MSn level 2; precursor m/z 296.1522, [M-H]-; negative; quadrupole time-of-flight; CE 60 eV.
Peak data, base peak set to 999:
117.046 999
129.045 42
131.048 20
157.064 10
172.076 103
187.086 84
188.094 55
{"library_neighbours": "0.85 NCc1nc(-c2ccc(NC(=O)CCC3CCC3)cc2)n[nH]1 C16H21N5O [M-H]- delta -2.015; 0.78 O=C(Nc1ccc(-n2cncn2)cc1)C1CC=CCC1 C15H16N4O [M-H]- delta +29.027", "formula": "C16H19N5O", "smiles": "NCc1nc(-c2ccc(NC(=O)C3C4CCCC43)cc2)n[nH]1"}
